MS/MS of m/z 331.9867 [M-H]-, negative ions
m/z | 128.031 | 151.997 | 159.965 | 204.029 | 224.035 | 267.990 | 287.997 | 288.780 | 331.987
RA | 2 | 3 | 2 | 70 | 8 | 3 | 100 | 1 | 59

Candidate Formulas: C12H9F2NO4S2 (-0.4 ppm), C7H13Cl2F3NO4P (+8.5 ppm), C10H7NO12 (-8.6 ppm); 88 CHNOPSFCl formulas within 10 ppm
Formula: C12H9F2NO4S2
Precursor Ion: C12H8F2NO4S2-
Neutral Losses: CO2 (carbon dioxide) to 287.997
Smiles: Cc1cc(S(=O)(=O)Nc2c(F)cccc2F)sc1C(=O)O
Instrument: Bruker timsTOF Pro 2
Collision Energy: 20 eV
Ccs: 163.9
